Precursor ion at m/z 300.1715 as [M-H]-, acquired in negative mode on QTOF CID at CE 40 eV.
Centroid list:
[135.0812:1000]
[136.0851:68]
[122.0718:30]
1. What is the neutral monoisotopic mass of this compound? 301.1790
2. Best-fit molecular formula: C17H23N3O2
3. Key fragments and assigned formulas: 135.0812 C9H11O-
4. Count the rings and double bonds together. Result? 8
5. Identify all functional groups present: amide, benzene ring, pyrazole
6. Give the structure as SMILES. Cc1cc(C)c(OCC(=O)Nc2c(C)c(C)nn2C)c(C)c1
